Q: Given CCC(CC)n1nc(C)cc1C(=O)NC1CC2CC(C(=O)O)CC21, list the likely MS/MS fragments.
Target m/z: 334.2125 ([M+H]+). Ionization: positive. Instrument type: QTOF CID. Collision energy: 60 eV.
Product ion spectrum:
77.0389 31%
91.0546 25%
93.0701 20%
109.0401 100%
CCS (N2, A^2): 186.7
